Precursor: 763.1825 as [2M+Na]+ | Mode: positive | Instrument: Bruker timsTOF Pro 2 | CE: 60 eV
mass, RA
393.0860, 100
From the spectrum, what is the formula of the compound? C17H17F3N2O2S
How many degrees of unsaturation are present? 9
